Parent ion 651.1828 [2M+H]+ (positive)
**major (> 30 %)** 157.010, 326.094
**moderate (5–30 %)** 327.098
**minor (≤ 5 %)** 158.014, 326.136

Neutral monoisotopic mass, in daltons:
325.0874
Deduce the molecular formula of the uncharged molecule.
C14H13F2N3O4
Instrument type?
Bruker timsTOF Pro 2
Which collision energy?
20/40/60 eV combined
CCS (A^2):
226.7
